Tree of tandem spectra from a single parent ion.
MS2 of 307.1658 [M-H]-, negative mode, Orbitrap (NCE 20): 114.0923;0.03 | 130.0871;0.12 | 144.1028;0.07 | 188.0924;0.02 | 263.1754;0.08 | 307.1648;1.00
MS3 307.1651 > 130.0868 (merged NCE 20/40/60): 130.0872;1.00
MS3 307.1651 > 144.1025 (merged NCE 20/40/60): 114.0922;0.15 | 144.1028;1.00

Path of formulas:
C16H23N2O4- -(C10H11NO2)-> C6H12NO2-
C16H23N2O4- -(C9H9NO2)-> C7H14NO2-
{"formula": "C16H24N2O4", "class": "Hybrid peptides", "name": "Bestatin", "smiles": "CC(C)CC(NC(=O)C(O)C(N)Cc1ccccc1)C(=O)O", "main_genus": "Streptomyces"}
